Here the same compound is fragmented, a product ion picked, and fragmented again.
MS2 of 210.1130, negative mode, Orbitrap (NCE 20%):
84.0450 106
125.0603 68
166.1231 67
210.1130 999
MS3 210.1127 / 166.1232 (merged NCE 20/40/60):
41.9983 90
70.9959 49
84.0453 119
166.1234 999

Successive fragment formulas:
C11H16NO3-, minus CO2 gives C10H16NO-
- What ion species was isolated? [M-H]-
- Assigned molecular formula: C11H17NO3
- Which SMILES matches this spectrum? O=C(O)C1CCC(NC(=O)C2CC2)CC1
